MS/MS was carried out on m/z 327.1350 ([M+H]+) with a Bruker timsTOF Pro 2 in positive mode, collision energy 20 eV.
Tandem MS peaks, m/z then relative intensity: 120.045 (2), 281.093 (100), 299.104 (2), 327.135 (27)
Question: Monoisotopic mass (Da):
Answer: 326.1267
Question: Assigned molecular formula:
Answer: C18H18N2O4
Question: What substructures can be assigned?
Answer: ester; amide; benzene ring; pyridine
Question: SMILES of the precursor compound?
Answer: c1c(C)cncc1C(=O)N1CCOc2ccc(C(=O)OCC)cc21
